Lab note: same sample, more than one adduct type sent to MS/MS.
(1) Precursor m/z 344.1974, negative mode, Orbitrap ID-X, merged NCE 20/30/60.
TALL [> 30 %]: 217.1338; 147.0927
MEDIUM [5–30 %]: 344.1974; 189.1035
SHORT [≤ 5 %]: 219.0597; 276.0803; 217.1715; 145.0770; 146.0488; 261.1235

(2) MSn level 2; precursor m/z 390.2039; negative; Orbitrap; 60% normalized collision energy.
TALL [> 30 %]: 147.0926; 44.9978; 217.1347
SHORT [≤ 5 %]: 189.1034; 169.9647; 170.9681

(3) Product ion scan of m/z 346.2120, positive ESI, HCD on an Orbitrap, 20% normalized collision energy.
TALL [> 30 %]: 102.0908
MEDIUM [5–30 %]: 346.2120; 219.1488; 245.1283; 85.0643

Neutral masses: 345.2047 from 344.1974 as [M-H]-, 345.2057 from 390.2039 as [M+HCOO]-, 345.2047 from 346.2120 as [M+H]+.
FORMULA	C19H27N3O3
FRAGMENTS	from the [M+HCOO]- precursor, 217.1347 C13H17N2O-; 189.1034 C11H13N2O-; 147.0926 C9H11N2-
SMILES	CC(C)C(=O)N1CCCc2ccc(NC(=O)NCC3CCCO3)cc21
